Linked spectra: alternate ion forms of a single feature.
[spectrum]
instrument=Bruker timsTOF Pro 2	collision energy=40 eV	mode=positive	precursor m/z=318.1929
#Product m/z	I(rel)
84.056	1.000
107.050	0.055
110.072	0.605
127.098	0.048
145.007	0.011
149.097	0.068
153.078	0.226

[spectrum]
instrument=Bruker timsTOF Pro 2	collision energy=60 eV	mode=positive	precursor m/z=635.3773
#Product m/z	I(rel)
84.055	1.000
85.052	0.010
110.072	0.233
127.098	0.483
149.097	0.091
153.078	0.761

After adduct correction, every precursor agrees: 317.1856 from 318.1929 as [M+H]+; 317.1850 from 635.3773 as [2M+H]+.
{"formula": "C16H23N5O2", "fragments": "from the [M+H]+ precursor, 153.078 C6H9N4O+, 149.097 C10H13O+, 110.072 C5H8N3+, 107.050 C7H7O+, 84.056 C3H6N3+", "smiles": "CCCOc1cccc(CNC(=O)NC(C)c2nncn2C)c1"}
